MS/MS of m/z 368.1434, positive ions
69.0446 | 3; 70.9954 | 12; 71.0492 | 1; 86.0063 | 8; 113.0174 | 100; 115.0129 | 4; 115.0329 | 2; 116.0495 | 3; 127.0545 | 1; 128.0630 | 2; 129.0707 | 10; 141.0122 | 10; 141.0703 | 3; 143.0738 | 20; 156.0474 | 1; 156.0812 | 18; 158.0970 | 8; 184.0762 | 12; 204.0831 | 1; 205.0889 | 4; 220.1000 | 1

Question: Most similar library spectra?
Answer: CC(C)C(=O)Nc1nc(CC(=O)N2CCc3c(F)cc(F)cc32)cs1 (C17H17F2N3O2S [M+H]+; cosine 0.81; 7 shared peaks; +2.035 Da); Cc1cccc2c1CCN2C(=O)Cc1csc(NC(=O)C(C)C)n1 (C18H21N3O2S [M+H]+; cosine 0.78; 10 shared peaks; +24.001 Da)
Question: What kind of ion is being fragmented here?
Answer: [M+H]+
Question: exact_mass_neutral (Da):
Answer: 367.1354
Question: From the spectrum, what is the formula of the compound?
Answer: C20H21N3O2S
Question: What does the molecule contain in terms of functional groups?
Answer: amide, benzene ring, thiazole
Question: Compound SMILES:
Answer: Cc1ccc2ccccc2c1NC(=O)Cc1csc(NC(=O)C(C)C)n1
Question: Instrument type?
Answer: Bruker timsTOF Pro 2
Question: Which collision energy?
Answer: 60 eV
Question: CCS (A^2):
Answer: 195.3
